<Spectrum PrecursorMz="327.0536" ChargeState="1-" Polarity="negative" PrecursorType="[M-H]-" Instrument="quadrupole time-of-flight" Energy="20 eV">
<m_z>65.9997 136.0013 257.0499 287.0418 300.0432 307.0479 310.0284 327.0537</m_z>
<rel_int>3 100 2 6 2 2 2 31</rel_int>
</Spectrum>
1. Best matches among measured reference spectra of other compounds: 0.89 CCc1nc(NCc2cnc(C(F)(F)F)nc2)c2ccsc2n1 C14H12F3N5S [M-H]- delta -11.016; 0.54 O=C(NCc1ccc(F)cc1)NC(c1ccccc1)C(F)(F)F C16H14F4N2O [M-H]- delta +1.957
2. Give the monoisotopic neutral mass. 328.0606
3. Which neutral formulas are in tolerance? C13H11F3N4OS (+0.9 ppm), C11H13F4N2O3P (+2.7 ppm), C9H14ClFN4O6 (+7.0 ppm); 92 CHNOPSFCl formulas within 10 ppm
4. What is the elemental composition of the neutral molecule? C13H11F3N4OS
5. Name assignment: 5,6-dimethyl-N-{[5-(trifluoromethyl)-1,2-oxazol-3-yl]methyl}thieno[2,3-d]pyrimidin-4-amine
6. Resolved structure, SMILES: Cc1sc2ncnc(NCc3cc(C(F)(F)F)on3)c2c1C
